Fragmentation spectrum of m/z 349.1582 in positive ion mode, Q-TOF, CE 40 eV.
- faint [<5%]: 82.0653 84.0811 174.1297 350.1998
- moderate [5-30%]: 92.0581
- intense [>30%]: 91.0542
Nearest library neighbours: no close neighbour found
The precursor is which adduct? [M+H-CH3OH]+
So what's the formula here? C19H28N2O4S
Peak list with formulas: 91.0542 C7H7+; 84.0811 C5H10N+; 82.0653 C5H8N+
Compound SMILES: COC1(CC(=O)NC2CCN(S(=O)(=O)Cc3ccccc3)CC2)CCC1
